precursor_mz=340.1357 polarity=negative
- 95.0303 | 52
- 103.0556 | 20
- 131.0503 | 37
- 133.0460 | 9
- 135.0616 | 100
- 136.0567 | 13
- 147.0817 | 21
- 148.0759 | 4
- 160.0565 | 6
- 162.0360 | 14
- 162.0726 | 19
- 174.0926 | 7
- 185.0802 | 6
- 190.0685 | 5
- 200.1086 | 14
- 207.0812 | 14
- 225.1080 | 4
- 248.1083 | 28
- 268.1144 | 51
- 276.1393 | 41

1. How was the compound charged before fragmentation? [M-H]-
2. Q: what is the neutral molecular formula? C20H20FNO3
3. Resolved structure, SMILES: C1CC(c2cccc(F)c2)N(C(=O)CCc2ccc(C(=O)O)cc2)C1
4. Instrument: Bruker timsTOF Pro 2
5. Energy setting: 40 eV
6. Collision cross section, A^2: 186.0
